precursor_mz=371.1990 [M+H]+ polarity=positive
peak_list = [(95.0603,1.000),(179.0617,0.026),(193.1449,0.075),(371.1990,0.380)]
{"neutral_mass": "370.1917", "formula": "C19H23FN6O", "fragments": "193.1449 C10H17N4+, 95.0603 C5H7N2+", "rdbe": "11", "groups": "methoxy; tertiary amine; benzene ring; pyrazole; pyrimidine; aryl fluoride", "smiles": "c1(CN2CCCN(c3ncnc4c(F)c(OC)ccc34)CC2)cnn(C)c1", "instrument": "Orbitrap ID-X", "collision_energy": "NCE 20"}
